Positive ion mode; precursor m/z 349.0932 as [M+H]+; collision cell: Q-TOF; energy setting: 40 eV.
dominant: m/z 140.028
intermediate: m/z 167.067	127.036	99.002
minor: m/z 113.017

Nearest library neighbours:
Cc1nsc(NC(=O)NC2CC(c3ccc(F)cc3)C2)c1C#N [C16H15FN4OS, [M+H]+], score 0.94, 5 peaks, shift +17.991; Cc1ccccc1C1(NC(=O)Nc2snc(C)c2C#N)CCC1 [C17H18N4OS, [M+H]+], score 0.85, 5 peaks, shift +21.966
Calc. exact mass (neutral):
348.0856
Possible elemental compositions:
C16H20ClF2O2P (+0.5 ppm), C16H14F2N4OS (+0.8 ppm), C14H16F3N2O3P (+2.5 ppm); 108 CHNOPSFCl formulas within 10 ppm
What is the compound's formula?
C16H14F2N4OS
Structural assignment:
Cc1nsc(NC(=O)NC2(c3c(F)cccc3F)CCC2)c1C#N
